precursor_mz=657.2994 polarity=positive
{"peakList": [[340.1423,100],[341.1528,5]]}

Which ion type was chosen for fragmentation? [2M+Na]+. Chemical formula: C17H20FN3O2. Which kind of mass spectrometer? Bruker timsTOF Pro 2. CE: 20 eV. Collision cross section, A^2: 250.6.
